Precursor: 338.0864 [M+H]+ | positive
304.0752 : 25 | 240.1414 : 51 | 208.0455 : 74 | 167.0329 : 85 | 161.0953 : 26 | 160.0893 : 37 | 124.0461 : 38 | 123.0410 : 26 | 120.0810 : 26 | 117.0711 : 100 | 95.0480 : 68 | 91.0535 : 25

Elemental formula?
C16H16FNO4S
Determine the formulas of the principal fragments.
120.0810 C8H10N+, 91.0535 C7H7+
Notable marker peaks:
91.0535 = benzyl/tropylium
Unsaturation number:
9
What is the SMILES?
Cc1c(F)cccc1S(=O)(=O)NCC(C(=O)O)c1ccccc1
MS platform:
Bruker timsTOF Pro 2
CE:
40 eV
Collision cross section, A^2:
182.9
